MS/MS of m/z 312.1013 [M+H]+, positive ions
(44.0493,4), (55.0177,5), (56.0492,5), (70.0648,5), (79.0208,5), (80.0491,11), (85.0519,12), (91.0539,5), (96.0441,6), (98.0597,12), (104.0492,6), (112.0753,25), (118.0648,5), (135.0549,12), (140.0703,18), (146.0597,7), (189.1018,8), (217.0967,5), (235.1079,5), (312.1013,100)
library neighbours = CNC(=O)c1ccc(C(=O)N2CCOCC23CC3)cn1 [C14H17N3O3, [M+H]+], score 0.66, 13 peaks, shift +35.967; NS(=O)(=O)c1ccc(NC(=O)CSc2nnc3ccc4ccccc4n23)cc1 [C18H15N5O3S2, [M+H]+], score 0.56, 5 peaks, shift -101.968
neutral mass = 311.0940
candidate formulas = C13H17N3O4S (+0.1 ppm), C16H13F4NO (+2.2 ppm), C12H15FN5O2P (-2.3 ppm), C16H16F3NS (-4.9 ppm); 22 CHNOPSFCl formulas within 5 ppm
formula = C13H17N3O4S
fragments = 140.0703 C7H10NO2+; 112.0753 C6H10NO+; 85.0519 C4H7NO+
groups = amide; sulfonamide; pyridine; morpholine
smiles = CNS(=O)(=O)c1ccc(C(=O)N2CCOCC23CC3)cn1
instrument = Orbitrap ID-X
collision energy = NCE 20/45/60 merged
